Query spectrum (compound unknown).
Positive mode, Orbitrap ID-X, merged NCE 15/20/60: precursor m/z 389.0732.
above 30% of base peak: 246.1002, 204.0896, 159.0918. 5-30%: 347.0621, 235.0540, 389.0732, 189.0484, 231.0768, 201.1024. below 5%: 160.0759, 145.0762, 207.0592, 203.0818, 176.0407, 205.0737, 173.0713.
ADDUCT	[M+H]+
FORMULA	C19H17ClN2O3S
SMILES	CC(=O)Nc1cccc2c1c(Sc1ccc(Cl)cc1)c(C)n2CC(=O)O
